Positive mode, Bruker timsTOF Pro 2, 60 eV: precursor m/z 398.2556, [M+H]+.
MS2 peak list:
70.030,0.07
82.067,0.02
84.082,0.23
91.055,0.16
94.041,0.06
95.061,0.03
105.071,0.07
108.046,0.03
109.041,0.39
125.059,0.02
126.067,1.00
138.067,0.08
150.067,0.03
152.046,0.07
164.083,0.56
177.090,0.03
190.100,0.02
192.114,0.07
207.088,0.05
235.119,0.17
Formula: C22H31N5O2
Smiles: COc1ccnc(NC2CCN(C(=O)NCC(C)(C)Cc3ccccc3)CC2)n1
Name: N-(2,2-dimethyl-3-phenylpropyl)-4-[(4-methoxypyrimidin-2-yl)amino]piperidine-1-carboxamide
